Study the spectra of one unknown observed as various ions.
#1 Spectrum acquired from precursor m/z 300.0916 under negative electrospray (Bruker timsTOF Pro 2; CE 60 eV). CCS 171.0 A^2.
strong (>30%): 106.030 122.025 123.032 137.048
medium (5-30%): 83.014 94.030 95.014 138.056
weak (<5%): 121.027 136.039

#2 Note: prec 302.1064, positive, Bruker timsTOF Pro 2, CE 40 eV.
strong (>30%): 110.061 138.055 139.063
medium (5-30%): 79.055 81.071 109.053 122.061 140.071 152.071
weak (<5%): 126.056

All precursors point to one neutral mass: 301.0989 from 300.0916 as [M-H]-; 301.0991 from 302.1064 as [M+H]+.
1. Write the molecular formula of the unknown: C13H19NO5S
2. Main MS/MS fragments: from the [M-H]- precursor, 138.056 C7H8NO2-; 137.048 C7H7NO2-; 122.025 C6H4NO2-; 106.030 C6H4NO-; 94.030 C5H4NO-
3. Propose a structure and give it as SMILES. COc1cc(O)cc(NS(=O)(=O)CC2CCCCO2)c1
